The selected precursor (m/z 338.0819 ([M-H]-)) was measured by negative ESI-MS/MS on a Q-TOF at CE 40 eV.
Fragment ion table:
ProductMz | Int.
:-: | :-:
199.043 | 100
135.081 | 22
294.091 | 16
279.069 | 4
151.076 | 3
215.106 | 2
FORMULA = C14H17N3O5S
SMILES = COCCc1ccc(S(=O)(=O)Nc2cnn(C)c2C(=O)O)cc1
